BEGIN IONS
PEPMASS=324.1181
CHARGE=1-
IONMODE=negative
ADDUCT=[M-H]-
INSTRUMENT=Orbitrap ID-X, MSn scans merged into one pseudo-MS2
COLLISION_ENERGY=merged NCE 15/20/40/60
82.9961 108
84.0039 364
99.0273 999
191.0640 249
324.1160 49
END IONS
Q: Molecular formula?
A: C18H19N3OS
Q: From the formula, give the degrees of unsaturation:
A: 11
Q: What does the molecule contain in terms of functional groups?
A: amide; benzene ring; thiazole
Q: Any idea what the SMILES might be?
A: C(=O)(NCc1ccccc1)c1sc(-n2cccc2)nc1C(C)C
Q: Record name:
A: N-BENZYL-4-(PROPAN-2-YL)-2-(1H-PYRROL-1-YL)-1,3-THIAZOLE-5-CARBOXAMIDE
